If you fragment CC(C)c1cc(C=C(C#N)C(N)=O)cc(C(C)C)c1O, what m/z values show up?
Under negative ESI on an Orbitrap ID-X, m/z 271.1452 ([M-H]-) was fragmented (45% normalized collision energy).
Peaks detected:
41.9982:5 65.9981:71 177.1282:27 204.1389:12 228.1388:100 255.1130:14 256.1213:4 271.1447:49
